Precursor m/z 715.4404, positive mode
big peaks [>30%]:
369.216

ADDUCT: [2M+Na]+
FORMULA: C20H30N2O3
INSTRUMENT: Bruker timsTOF Pro 2
COLLISION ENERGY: 60 eV
CCS: 269.3
